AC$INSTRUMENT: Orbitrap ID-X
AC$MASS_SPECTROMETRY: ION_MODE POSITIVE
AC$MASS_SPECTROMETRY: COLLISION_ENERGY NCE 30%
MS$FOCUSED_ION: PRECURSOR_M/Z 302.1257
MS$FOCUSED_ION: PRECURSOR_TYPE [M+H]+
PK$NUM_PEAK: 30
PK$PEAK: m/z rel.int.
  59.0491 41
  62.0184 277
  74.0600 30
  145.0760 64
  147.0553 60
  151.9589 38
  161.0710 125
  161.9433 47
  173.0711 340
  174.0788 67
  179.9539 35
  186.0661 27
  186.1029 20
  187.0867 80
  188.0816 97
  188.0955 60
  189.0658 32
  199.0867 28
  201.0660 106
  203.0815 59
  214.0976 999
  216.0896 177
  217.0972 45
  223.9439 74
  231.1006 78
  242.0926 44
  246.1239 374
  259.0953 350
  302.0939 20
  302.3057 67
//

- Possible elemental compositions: C9H18F3N5OS (0.0 ppm), C8H21Cl2N7O (-0.1 ppm), C13H20ClN3O3 (-3.0 ppm), C14H15N5O3 (+3.1 ppm); 15 CHNOPSFCl formulas within 5 ppm
- Give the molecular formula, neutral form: C14H15N5O3
- For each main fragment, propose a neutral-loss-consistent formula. 59.0491 C3H7O+
- Notes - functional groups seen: amide, methoxy, benzene ring
- Annotated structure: COCCNC(=O)c1nnn2c1c(=O)[nH]c1cc(C)ccc12
- Name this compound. N-(2-METHOXYETHYL)-7-METHYL-4-OXO-4H,5H-[1,2,3]TRIAZOLO[1,5-A]QUINOXALINE-3-CARBOXAMIDE
